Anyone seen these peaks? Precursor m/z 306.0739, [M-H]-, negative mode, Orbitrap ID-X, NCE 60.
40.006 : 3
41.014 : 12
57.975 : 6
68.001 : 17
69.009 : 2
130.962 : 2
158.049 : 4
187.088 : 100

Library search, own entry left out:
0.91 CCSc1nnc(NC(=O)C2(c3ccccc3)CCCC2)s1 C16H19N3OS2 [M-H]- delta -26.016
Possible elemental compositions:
C14H17N3OS2 (-0.4 ppm), C16H12F3NO2 (-2.7 ppm), C8H20Cl2FN5S (+3.7 ppm); 28 CHNOPSFCl formulas within 5 ppm
Chemical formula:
C14H17N3OS2
Groups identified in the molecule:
amide; thioether; benzene ring
Predicted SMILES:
CCSc1nnc(NC(=O)C(CC)c2ccccc2)s1
